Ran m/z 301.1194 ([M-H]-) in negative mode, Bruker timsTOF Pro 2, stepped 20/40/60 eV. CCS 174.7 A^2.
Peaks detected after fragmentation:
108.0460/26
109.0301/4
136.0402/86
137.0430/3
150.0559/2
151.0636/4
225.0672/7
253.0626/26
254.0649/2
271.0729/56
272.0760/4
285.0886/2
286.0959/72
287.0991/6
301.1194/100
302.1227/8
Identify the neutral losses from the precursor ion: CH3 (a methyl radical) to 286.0959
What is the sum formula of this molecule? C16H18N2O4
Moieties: amide, methoxy, benzene ring, pyridine
Top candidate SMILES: COc1cc(C)c(NC(=O)c2ccc(C)[nH]c2=O)cc1OC
